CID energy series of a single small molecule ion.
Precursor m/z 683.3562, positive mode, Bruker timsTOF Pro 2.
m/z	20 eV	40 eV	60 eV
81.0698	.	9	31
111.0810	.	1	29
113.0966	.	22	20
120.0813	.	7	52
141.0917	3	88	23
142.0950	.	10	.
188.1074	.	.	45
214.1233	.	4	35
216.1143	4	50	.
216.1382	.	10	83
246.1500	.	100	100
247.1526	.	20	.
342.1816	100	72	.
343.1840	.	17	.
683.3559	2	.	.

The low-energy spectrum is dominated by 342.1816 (C19H24N3O3+), the high-energy spectrum by 246.1500 (C15H20NO2+).
Give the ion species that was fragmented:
[2M+H]+
Give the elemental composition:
C19H23N3O3
SMILES:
COCCC1(C(=O)Nc2cccc(Cn3cccnc3=O)c2)CCC1
Chemical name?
1-(2-methoxyethyl)-N-{3-[(2-oxo-1,2-dihydropyrimidin-1-yl)methyl]phenyl}cyclobutane-1-carboxamide
